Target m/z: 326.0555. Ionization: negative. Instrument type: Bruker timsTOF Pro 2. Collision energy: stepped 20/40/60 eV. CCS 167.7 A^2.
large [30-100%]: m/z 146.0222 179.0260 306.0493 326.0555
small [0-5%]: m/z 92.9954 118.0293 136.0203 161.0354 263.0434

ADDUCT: [M-H]-
FORMULA: C14H9F4N3O2
GROUPS: amide, benzene ring, pyridine, trifluoromethyl, aryl fluoride
NAME: N-(4-carbamoyl-2-fluorophenyl)-2-(trifluoromethyl)pyridine-3-carboxamide
SMILES: NC(=O)c1ccc(NC(=O)c2cccnc2C(F)(F)F)c(F)c1
